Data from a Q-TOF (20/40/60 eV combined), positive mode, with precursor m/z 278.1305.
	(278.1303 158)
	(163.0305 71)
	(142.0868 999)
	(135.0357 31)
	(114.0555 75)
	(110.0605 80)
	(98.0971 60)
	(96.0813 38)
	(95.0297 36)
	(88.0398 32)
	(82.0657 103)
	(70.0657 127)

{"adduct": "[M+H]+", "candidate_formulas": "C9H19F4N3S (-1.3 ppm), C14H16FN3O2 (+2.1 ppm), C9H17ClFN7 (+5.1 ppm), C8H18F3N3O4 (-6.2 ppm); 17 CHNOPSFCl formulas within 10 ppm", "formula": "C14H16FN3O2", "fragments": "163.0305 C8H4FN2O+; 135.0357 C7H4FN2+; 98.0971 C6H12N+; 96.0813 C6H10N+; 95.0297 C6H4F+; 82.0657 C5H8N+; 70.0657 C4H8N+", "smiles": "COC1CCN(c2nc(-c3ccc(F)cc3)no2)CC1"}
